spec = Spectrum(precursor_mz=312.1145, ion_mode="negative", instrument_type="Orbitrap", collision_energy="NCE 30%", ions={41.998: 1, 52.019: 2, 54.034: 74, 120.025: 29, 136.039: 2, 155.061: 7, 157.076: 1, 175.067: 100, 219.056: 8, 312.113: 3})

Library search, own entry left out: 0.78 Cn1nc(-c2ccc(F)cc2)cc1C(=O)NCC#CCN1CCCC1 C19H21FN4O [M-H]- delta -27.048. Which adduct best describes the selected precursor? [M-H]-. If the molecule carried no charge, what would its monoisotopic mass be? 313.1227. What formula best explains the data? C17H16FN3O2. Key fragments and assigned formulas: 175.067 C10H8FN2-, 155.061 C10H7N2-, 54.034 C3H4N-. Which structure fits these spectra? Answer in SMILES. C(=O)(NCCc1ccoc1)c1cc(-c2ccc(F)cc2)nn1C.
